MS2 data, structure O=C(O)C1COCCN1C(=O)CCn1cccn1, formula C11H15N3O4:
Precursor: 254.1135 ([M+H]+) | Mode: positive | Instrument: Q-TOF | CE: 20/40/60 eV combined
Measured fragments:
69.0455;45 C3H5N2+
86.0609;355 C4H8NO+
123.0562;999 C6H7N2O+
130.0507;95 C5H8NO3+
132.0660;84 C5H10NO3+
140.0713;342 C7H10NO2+
141.0696;54
168.0663;180 C8H10NO3+
186.0768;373 C8H12NO4+
254.1142;215 C11H16N3O4+
Collision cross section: 152.8
